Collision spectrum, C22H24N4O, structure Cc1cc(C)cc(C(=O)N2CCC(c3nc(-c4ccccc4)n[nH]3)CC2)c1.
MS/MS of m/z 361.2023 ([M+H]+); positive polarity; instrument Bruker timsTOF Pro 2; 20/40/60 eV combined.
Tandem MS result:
# tall (30-100%)
105.0704 133.0655 361.2036
# medium (5-30%)
77.0393 79.0549 103.0548
CCS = 191.8
